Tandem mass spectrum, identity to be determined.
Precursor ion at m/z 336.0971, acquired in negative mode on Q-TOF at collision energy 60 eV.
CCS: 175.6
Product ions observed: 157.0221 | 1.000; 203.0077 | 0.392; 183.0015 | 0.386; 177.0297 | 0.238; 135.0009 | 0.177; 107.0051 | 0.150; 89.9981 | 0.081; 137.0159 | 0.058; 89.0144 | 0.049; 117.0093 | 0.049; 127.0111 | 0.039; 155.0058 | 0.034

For [M-H]- the neutral molecule weighs 336.0971 + 1.0073 = 337.1044.
formula_candidates=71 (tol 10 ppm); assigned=C16H14F3N3O2; error=+1.7 ppm; rdbe=10
How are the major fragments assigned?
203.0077 C7H2F3N2O2-, loss of C9H11N
183.0015 C7HF2N2O2-, loss of C9H12FN
177.0297 C6H4F3N2O-, loss of C10H9NO
157.0221 C6H3F2N2O-, loss of C10H10FNO
137.0159 C6H2FN2O-, loss of C10H11F2NO
89.9981 C5NO-, loss of C11H13F3N2O
89.0144 C5HN2-, loss of C11H12F3NO2
Likely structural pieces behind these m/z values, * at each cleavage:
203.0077 *C(=O)Nc1cc(C(F)(F)F)c[nH]c1=O
177.0297 *Nc1cc(C(F)(F)F)c[nH]c1=O
89.9981 *c1c[nH]c(=O)c(*)c1
Spectrum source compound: O=C(NCC1Cc2ccccc21)Nc1cc(C(F)(F)F)c[nH]c1=O, C16H14F3N3O2.
